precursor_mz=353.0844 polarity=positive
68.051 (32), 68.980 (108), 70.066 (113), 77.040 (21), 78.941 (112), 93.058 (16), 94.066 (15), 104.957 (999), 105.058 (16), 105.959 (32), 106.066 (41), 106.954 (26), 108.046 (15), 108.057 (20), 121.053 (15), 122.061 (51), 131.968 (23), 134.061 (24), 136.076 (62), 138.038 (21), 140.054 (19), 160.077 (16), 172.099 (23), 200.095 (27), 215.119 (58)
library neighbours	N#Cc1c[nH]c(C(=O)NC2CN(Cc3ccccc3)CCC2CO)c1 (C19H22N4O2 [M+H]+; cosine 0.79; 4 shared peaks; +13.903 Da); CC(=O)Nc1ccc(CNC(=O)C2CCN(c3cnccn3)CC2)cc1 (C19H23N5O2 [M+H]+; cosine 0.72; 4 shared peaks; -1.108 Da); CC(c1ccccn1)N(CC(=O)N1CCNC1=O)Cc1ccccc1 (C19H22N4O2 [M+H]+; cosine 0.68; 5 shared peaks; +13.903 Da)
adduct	[M+H]+
candidate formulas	C10H20ClF2N2O5P (+1.4 ppm), C11H10F2N10S (-2.1 ppm), C15H17ClN4O2S (+3.0 ppm), C11H22ClFO7S (+3.5 ppm), C12H21Cl2F3N2S (+4.7 ppm); 132 CHNOPSFCl formulas within 10 ppm
formula	C15H17ClN4O2S
fragments	215.119 C13H15N2O+; 136.076 C8H10NO+; 122.061 C7H8NO+; 106.066 C7H8N+; 70.066 C4H8N+; 68.051 C4H6N+
name	1-[(5-chloro-1,2,3-thiadiazol-4-yl)methyl]-N-(4-methoxyphenyl)pyrrolidine-2-carboxamide
smiles	COc1ccc(NC(=O)C2CCCN2Cc2nnsc2Cl)cc1
instrument	Bruker timsTOF Pro 2
collision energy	60 eV
ccs	176.9
